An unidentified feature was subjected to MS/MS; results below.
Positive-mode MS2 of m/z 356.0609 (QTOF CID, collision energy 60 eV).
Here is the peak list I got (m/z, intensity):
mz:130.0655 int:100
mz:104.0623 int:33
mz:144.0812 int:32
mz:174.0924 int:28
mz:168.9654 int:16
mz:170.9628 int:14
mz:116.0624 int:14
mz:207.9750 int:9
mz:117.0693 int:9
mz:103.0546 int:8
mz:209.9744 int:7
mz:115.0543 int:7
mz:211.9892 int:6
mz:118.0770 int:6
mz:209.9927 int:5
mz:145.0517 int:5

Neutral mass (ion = [M+H]+): 356.0609 - 1.0073 = 355.0536 Da.
The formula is C14H18BrN3O3 (+1.3 ppm, RDBE 7).
Fragment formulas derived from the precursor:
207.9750 C9H7BrN+, loss of C5H12N2O3
174.0924 C11H12NO+, loss of C3H7BrN2O2
168.9654 C7H6Br+, loss of C7H13N3O3
144.0812 C10H10N+, loss of C4H9BrN2O3
130.0655 C9H8N+, loss of C5H11BrN2O3
117.0693 C9H9+, loss of C5H10BrN3O3
116.0624 C9H8+, loss of C5H11BrN3O3
104.0623 C8H8+, loss of C6H11BrN3O3
103.0546 C8H7+, loss of C6H12BrN3O3
Substructure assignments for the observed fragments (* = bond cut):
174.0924 *CN1CCOC(c2ccc(*)cc2)C1
168.9654 *C(*)c1ccc(Br)cc1
The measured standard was {3-[2-(4-bromophenyl)morpholin-4-yl]propanoyl}urea (C14H18BrN3O3), SMILES NC(=O)NC(=O)CCN1CCOC(c2ccc(Br)cc2)C1.
Without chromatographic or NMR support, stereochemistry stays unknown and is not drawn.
